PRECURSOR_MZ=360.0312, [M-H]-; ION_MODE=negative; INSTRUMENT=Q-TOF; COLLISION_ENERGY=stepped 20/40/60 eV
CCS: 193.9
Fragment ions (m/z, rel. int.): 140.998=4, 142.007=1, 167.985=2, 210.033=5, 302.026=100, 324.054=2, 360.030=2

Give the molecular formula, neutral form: C14H16ClNO6S. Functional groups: carboxylic acid, amide, sulfone, benzene ring, aryl chloride. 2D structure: O=C(O)COc1ccc(NC(=O)CC2CCS(=O)(=O)C2)cc1Cl.
